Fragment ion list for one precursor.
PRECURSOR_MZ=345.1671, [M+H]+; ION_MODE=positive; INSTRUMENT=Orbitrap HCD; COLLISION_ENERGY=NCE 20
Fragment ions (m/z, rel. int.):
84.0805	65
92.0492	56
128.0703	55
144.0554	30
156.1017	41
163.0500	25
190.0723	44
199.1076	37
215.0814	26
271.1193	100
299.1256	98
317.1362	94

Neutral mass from [M+H]+: 345.1671 - 1.0073 = 344.1598 Da.
5 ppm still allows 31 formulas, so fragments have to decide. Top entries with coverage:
C16H20N6O3 +0.4 ppm, 100%
C16H28N2O2S2 +1.8 ppm, 82%
C13H21FN6O4 -2.9 ppm, 85%
C10H21N10O2P +3.4 ppm, 80%
Best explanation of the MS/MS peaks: C16H20N6O3 (+0.4 ppm, RDBE 10).
Major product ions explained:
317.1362 C14H17N6O3+, loss of ethylene (C2H4)
299.1256 C14H15N6O2+, loss of ethanol (C2H6O)
128.0703 C6H10NO2+, loss of C10H11N5O
92.0492 C6H6N+, loss of C10H15N5O3
84.0805 C5H10N+, loss of C11H11N5O3; tetrahydropyridinium (piperidine type)
Assigned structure C1CN(C(=O)OCC)CCC1NC(=O)c1nnn(-c2ccccc2)n1; molecular formula C16H20N6O3.
